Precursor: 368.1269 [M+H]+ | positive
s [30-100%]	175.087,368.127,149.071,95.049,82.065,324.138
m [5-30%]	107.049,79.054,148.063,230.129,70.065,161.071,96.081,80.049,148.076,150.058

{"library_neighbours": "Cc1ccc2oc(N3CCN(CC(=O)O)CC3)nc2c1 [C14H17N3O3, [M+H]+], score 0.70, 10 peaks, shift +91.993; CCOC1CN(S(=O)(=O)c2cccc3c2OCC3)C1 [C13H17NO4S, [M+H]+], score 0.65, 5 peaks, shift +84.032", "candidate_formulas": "C16H21N3O5S (-1.5 ppm), C10H24Cl2FN5O4 (+1.9 ppm), C24H17NO3 (-3.3 ppm); 50 CHNOPSFCl formulas within 5 ppm", "formula": "C16H21N3O5S", "smiles": "Cc1ccc2oc(N3CCN(CCS(=O)(=O)CC(=O)O)CC3)nc2c1", "instrument": "Orbitrap ID-X, MSn scans merged into one pseudo-MS2", "collision_energy": "NCE 20/40/45/60 merged"}
